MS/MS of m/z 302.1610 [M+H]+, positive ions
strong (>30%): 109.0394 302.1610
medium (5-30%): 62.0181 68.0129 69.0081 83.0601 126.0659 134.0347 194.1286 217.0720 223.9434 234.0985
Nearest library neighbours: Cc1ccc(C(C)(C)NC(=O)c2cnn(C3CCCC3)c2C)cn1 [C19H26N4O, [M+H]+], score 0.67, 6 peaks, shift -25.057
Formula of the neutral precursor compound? C15H19N5O2
Which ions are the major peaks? 234.0985 C10H12N5O2+; 217.0720 C10H9N4O2+; 194.1286 C10H16N3O+; 134.0347 C6H4N3O+; 126.0659 C5H8N3O+; 109.0394 C5H5N2O+; 83.0601 C4H7N2+; 68.0129 C3H2NO+
Anyone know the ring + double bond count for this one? 9
Functional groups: amide; pyrazole; pyrimidine
What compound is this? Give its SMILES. Cc1cc(=O)nc(-n2ncc(C(=O)NC3CCCC3)c2C)[nH]1
Instrument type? Orbitrap ID-X, MSn scans merged into one pseudo-MS2
Collision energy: merged NCE 20/40/45/60
